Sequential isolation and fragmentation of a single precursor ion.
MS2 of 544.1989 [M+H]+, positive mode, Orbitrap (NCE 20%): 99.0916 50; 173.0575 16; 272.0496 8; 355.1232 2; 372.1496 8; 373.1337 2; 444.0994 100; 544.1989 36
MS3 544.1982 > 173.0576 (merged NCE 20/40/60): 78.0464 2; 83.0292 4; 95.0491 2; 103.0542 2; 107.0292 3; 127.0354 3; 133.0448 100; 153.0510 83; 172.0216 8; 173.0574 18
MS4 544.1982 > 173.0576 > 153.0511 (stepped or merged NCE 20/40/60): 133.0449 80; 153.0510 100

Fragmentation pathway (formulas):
C27H29F3N5O2S+ -(C18H21N5O2S)-> C9H8F3+ -(FH)-> C9H7F2+
Q: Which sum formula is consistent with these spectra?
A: C27H28F3N5O2S
Q: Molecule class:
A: Benzenoids > Benzene and substituted derivatives > Trifluoromethylbenzenes
Q: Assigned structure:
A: CC(Oc1cc(-n2cnc3ccc(CN4CCN(C)CC4)cc32)sc1C(N)=O)c1ccccc1C(F)(F)F
